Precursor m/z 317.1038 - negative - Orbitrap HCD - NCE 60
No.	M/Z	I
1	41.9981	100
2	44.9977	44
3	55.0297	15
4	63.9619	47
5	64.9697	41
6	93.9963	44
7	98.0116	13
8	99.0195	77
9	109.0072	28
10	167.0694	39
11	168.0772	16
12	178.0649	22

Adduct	[M-H]-
Formula	C10H18N6O4S
Fragments	93.9963 CH4NO2S-, 63.9619 O2S-, 41.9981 CNO-
Smiles	CNS(=O)(=O)N1CCN(C(=O)Cn2ncn(C)c2=O)CC1
